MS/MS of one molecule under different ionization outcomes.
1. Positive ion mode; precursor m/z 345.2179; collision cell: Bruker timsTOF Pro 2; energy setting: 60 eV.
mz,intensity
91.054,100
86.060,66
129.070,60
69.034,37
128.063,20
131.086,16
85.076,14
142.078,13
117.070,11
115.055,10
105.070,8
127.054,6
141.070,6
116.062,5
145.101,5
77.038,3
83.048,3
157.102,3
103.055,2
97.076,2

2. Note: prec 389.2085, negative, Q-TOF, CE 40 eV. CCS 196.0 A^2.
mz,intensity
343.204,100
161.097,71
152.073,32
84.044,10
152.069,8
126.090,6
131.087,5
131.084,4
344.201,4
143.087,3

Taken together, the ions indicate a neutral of 344.2106 from 345.2179 as [M+H]+; 344.2103 from 389.2085 as [M+HCOO]-.
1. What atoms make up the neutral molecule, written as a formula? C20H28N2O3
2. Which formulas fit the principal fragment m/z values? from the [M+HCOO]- precursor, 343.204 C20H27N2O3-, 161.097 C11H13O-, 152.073 C8H10NO2-, 131.087 C10H11-, 84.044 C4H6NO-
3. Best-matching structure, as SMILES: O=C(CCCNC(=O)C1CC1)NCC1(c2ccccc2)CCOCC1
